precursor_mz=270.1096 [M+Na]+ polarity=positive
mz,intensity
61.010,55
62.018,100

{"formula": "C14H17NO3", "rdbe": "7", "instrument": "Orbitrap ID-X", "collision_energy": "60% (normalized)"}
